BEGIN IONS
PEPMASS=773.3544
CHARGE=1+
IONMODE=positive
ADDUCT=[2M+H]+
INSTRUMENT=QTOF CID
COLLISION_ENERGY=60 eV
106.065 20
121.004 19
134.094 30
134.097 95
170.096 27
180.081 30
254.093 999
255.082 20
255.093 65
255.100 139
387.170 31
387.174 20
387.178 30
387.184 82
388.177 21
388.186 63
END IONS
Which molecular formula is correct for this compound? C23H22N4O2. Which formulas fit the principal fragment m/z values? 254.093 C14H12N3O2+, 134.097 C9H12N+. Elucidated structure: CC1Cc2ccccc2N1C(=O)c1cc(C(=O)N2c3ccccc3CC2C)[nH]n1.
